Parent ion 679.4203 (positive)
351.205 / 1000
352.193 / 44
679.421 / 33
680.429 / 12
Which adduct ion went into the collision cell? [2M+Na]+. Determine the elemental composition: C20H28N2O2. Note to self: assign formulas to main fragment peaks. 351.205 C20H28N2NaO2+. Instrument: Bruker timsTOF Pro 2. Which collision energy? 20 eV. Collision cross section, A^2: 259.4.
